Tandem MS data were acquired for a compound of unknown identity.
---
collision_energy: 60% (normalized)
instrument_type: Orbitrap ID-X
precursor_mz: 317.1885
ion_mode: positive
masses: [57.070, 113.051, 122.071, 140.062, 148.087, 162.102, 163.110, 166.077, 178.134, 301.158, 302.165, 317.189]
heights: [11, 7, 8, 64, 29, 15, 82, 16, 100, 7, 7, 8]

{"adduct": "[M+H]+", "precursor_ion": "C16H22FN6+", "fragments": "302.165 C15H19FN6+; 178.134 C10H16N3+; 166.077 C8H9FN3+; 162.102 C9H12N3+; 148.087 C8H10N3+; 140.062 C6H7FN3+; 122.071 C6H8N3+; 57.070 C4H9+", "neutral_losses": "CH3 (a methyl radical) to 302.165", "diagnostic_ions": "57.070 = butyl cation", "formula": "C16H21FN6", "rdbe": "9", "smiles": "CC(C)(C)c1ccc(N2CCN(c3ncc(F)cn3)CC2)nn1"}
